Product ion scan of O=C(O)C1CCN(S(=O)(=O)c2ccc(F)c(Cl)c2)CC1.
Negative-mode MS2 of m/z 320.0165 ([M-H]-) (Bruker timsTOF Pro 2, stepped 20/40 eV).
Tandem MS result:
320.014 100
276.026 58
192.954 48
207.965 21
128.992 16
207.958 9
